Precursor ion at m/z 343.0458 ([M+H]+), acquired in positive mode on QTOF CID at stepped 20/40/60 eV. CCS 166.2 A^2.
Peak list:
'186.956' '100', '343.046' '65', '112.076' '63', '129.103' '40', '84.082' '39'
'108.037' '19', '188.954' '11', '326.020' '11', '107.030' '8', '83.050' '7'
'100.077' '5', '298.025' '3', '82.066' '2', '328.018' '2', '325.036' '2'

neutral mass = 342.0379
formula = C14H16BrFN2O2
fragments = 186.956 C7H5BrF+; 129.103 C6H13N2O+; 112.076 C6H10NO+
groups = amide; benzene ring; pyrrolidine; aryl fluoride; aryl bromide
smiles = CC1CN(C(=O)Cc2ccc(F)cc2Br)CC1C(N)=O
